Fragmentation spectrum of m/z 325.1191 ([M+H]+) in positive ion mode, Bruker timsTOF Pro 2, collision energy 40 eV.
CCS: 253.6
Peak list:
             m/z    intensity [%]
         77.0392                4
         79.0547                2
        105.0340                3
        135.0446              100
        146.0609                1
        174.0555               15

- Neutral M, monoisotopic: 324.1110
- Deduce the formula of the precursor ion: C18H17N2O4+
- Key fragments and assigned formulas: 174.0555 C10H8NO2+; 135.0446 C8H7O2+; 77.0392 C6H5+
- Assignment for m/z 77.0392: C6H5+
- Determine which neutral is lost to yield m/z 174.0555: C8H9NO2
- What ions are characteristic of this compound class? 135.0446 = methylenedioxybenzyl or methoxybenzoyl, 105.0340 = benzoyl, 77.0392 = phenyl
- Give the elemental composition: C18H16N2O4
- What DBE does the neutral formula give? 12
- Groups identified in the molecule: amide; lactam; benzene ring
- Can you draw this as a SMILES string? O=C1CCc2cc(C(=O)NCc3ccc4c(c3)OCO4)ccc2N1
